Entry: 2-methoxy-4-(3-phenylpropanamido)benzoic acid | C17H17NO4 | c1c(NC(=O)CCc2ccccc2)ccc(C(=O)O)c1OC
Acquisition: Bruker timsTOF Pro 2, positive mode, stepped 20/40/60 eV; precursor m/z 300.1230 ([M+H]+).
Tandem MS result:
m/z        rel. int.  annotation
282.113    1000       C17H16NO3+
150.056    925        C8H8NO2+
107.038    135        C6H5NO+
105.071    90         C8H9+
135.032    60         C7H5NO2+
92.050     57         C6H6N+
79.043     55
120.045    49         C7H6NO+
151.040    45         C8H7O3+
91.055     31         C7H7+
94.066     24         C6H8N+
